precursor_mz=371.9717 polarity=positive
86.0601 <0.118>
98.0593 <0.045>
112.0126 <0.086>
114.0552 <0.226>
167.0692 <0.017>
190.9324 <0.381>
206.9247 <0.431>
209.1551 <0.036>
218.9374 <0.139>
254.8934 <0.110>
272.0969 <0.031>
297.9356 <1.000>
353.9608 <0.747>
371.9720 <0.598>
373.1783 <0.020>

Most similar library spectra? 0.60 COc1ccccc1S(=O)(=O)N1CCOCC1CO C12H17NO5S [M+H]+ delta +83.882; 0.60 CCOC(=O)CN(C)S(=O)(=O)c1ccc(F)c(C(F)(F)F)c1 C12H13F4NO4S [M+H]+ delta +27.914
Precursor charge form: [M+H]+
If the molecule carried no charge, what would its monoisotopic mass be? 370.9638
Formula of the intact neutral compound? C11H12BrF2NO4S
Fragmentation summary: 353.9608 C11H11BrF2NO3S+, 297.9356 C8H7BrF2NO2S+, 254.8934 C6H2BrF2O2S+, 114.0552 C5H8NO2+, 86.0601 C4H8NO+
Observed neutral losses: H2O (water) to 353.9608
Elucidated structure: O=S(=O)(c1cc(Br)c(F)cc1F)N1CCOC(CO)C1
Which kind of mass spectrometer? Bruker timsTOF Pro 2
Which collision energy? stepped 20/40/60 eV
Collision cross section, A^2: 175.1
